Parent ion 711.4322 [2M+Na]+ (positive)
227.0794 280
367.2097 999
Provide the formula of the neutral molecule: C19H28N4O2
Identify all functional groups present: amide, tertiary amine, urea, benzene ring, piperidine
Compound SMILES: O=C(Cc1ccccc1)NCCNC(=O)NC1CCN(C2CC2)CC1
MS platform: Bruker timsTOF Pro 2
Which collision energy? stepped 20/40/60 eV
CCS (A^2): 286.2
